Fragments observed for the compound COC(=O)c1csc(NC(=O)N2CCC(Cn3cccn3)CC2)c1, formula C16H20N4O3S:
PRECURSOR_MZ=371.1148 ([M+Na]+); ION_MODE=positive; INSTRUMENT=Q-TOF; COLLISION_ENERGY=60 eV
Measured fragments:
+++ above 30% of base peak	98.0969
++ 5-30%	84.0815 94.0419 96.0822 110.0964 119.0495 120.0582 129.1393 144.0579 158.9629
+ below 5%	79.0553 91.0547 133.0658 134.0731
CCS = 168.7
